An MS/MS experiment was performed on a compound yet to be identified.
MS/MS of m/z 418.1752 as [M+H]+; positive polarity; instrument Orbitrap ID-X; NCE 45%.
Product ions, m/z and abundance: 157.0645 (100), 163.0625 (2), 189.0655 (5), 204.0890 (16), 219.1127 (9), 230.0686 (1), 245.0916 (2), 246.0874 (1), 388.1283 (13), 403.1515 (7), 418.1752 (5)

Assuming [M+H]+, subtracting the adduct gives 418.1752 - 1.0073 = 417.1679 Da for the neutral.
67 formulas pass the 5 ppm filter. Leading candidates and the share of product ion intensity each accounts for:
C19H24ClN7O2 -0.2 ppm, 100%
C18H24N7O3P +0.2 ppm, 100%
C14H21F2N9O4 -1.3 ppm, 100%
C24H23N3O4 -2.2 ppm, 100%
C15H25FN7O4P -2.5 ppm, 100%
Fragment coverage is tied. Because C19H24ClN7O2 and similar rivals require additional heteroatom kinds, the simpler C24H23N3O4 is chosen (-2.2 ppm; RDBE 15).
Candidate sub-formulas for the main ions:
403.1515 C23H21N3O4+, loss of a methyl radical (CH3)
388.1283 C22H18N3O4+, loss of C2H6
219.1127 C12H15N2O2+, loss of C12H9NO2
204.0890 C11H12N2O2+, loss of C13H12NO2
157.0645 C11H9O+, loss of C13H15N3O3
ID: COc1ccc(OC)c(-c2cc(C(=O)NCc3ccc(-c4ccoc4)cc3)n(C)n2)c1  FORMULA: C24H23N3O4
